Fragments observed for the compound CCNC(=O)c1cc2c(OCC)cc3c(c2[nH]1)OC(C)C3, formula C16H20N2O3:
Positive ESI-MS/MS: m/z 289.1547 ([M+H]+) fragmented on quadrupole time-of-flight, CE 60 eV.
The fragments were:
#m/z (Th)|Int.|assignment
146.0604|100|C9H8NO+
187.0633|72|C11H9NO2+
130.0655|39|C9H8N+
120.0450|30|
148.0399|30|
174.0550|27|C10H8NO2+
104.0620|27|
115.0546|27|
118.0653|25|
132.0572|24|
94.0291|23|
117.0576|23|
149.0475|22|
160.0519|22|C10H8O2+
92.0506|22|
103.0551|20|
91.0546|16|C7H7+
116.0509|16|
CCS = 173.6
